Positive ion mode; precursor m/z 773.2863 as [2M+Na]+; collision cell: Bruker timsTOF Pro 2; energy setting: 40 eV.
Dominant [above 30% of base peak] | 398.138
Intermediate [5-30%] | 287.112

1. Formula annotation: C20H22FNO5
